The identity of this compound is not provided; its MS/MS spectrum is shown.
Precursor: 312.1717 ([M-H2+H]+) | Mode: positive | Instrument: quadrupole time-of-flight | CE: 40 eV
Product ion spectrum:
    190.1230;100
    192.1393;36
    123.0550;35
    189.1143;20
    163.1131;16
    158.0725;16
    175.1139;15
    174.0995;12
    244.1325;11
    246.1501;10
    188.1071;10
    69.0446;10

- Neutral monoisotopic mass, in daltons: 313.1790
- Elemental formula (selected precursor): C18H22N3O2+
- Fragment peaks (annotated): 246.1501 C15H20NO2+; 244.1325 C15H18NO2+; 192.1393 C12H18NO+; 190.1230 C12H16NO+; 189.1143 C12H15NO+; 163.1131 C11H15O+; 158.0725 C9H8N3+; 123.0550 C6H7N2O+
- Composition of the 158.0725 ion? C9H8N3+
- Mass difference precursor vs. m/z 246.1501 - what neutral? C3H2N2
- Elemental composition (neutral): C18H23N3O2
- Sum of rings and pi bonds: 9
- Substructures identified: amide, methoxy, benzene ring, pyrazole
- Inferred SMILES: COc1ccc2c(c1)C(C)CN(C(=O)CCn1cccn1)CC2
